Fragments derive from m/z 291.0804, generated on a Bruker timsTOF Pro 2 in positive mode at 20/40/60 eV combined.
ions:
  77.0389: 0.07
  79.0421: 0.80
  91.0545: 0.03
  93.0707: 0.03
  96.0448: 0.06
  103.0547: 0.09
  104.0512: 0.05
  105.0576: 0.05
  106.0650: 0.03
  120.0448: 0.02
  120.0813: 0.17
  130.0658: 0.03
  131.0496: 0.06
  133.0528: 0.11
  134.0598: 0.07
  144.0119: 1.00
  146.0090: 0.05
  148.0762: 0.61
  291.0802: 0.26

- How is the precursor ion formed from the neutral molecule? [M+H]+
- Suggest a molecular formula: C14H14N2O3S
- In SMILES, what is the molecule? CC1COc2ccccc2N1S(=O)(=O)c1cccnc1
- Any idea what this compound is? 3-methyl-4-(pyridine-3-sulfonyl)-3,4-dihydro-2H-1,4-benzoxazine
